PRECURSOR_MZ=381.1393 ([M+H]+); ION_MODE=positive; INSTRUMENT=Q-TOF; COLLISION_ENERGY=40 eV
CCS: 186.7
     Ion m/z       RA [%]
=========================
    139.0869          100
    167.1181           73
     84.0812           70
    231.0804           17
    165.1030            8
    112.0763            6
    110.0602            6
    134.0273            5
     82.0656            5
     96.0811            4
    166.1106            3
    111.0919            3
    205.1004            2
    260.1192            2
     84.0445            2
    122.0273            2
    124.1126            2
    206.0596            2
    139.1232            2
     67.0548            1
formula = C17H21FN4O3S
groups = nitrile, sulfonamide, urea, benzene ring, piperidine, aryl fluoride
smiles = c1cc(C#N)c(F)cc1CNC(=O)N1CCCC(N2CCCS2(=O)=O)C1
